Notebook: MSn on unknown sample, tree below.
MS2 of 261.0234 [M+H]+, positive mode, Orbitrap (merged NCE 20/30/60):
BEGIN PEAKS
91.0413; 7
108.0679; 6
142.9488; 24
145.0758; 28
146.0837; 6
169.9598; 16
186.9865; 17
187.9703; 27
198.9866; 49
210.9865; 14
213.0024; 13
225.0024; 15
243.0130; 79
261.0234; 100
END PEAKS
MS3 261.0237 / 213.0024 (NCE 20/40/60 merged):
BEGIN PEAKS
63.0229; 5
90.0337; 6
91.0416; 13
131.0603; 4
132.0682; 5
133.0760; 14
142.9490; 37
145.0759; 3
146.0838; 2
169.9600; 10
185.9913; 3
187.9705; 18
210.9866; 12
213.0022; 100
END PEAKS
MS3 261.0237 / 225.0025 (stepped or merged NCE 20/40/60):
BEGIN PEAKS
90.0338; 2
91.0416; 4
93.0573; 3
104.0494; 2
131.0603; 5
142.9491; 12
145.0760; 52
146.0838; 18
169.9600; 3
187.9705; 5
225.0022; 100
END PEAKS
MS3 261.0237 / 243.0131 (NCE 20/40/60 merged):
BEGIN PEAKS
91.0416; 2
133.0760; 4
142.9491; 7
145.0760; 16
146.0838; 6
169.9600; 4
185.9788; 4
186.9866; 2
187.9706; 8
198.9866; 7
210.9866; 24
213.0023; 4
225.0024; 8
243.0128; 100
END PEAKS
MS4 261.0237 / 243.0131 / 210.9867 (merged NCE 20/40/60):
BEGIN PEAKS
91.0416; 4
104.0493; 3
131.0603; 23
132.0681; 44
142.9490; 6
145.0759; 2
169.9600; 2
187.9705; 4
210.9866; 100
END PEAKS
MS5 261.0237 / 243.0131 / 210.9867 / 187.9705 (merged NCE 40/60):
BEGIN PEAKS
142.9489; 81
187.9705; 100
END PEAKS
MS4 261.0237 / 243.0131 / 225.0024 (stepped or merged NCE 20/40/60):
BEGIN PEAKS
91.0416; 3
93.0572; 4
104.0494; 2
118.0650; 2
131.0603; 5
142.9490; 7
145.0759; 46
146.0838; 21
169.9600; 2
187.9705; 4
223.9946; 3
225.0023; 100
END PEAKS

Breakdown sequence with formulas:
C9H14BrN2O2+, minus CH4O2 gives C8H10BrN2+
C9H14BrN2O2+, minus H4O2 gives C9H10BrN2+
C9H14BrN2O2+, minus H2O gives C9H12BrN2O+, minus CH4O gives C8H8BrN2+
C9H14BrN2O2+, minus H2O gives C9H12BrN2O+, minus H2O gives C9H10BrN2+
FORMULA	C9H13BrN2O2
SMILES	Cc1nc(NC(CO)CO)ccc1Br
